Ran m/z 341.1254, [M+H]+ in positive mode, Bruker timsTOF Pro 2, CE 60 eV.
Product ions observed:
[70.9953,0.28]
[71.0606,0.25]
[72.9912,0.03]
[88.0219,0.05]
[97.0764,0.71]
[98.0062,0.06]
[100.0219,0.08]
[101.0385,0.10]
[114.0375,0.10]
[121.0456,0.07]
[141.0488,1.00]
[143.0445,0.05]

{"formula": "C15H18F2N4OS", "smiles": "CN(C)c1nc(CNC(=O)NCCc2c(F)cccc2F)cs1"}
